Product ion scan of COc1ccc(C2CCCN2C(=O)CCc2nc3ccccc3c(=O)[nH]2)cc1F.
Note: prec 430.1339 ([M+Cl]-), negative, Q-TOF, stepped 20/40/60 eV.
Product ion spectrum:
#m/z  intensidad  asignación
171.0559  45.1  C10H7N2O-
172.0633  2.6
178.0678  4.4  C10H9FNO-
199.0503  47.7  C11H7N2O2-
394.1572  100.0  C22H21FN3O3-
Ion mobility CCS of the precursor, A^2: 284.0
